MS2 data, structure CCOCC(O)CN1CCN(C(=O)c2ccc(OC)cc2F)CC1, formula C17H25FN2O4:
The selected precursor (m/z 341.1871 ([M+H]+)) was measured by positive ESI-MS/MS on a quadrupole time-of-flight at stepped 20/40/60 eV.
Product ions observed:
Product m/z | I(rel) [%]
77.0389 | 2
95.0295 | 6
110.0167 | 8
153.0357 | 100
171.1496 | 3
298.1457 | 2
341.1879 | 61
